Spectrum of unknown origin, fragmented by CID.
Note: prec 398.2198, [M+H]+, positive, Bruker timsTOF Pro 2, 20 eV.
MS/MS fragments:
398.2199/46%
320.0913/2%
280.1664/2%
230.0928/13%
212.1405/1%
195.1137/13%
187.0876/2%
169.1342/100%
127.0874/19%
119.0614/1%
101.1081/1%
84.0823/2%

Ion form [M+H]+; neutral M computed as 398.2198 - 1.0073 = 397.2125.
54 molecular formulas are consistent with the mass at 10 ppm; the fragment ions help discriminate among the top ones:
C15H33Cl2N7O +0.4 ppm, 99%
C21H27N5O3 +2.9 ppm, 99%
C16H28ClN9O +5.0 ppm, 99%
C15H28N9O2P +5.5 ppm, 99%
Equal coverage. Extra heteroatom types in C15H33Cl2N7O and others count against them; C21H27N5O3 stands (+2.9 ppm, RDBE 11).
Annotated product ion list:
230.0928 C12H12N3O2+, loss of C9H16N2O
195.1137 C10H15N2O2+, loss of C11H13N3O
169.1342 C9H17N2O+, loss of C12H11N3O2
127.0874 C6H11N2O+, loss of C15H17N3O2
Which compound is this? 4-cyclopropaneamido-N-[2-(3-phenyl-1,2,4-oxadiazol-5-yl)propyl]piperidine-1-carboxamide, C21H27N5O3, SMILES CC(CNC(=O)N1CCC(NC(=O)C2CC2)CC1)c1nc(-c2ccccc2)no1.
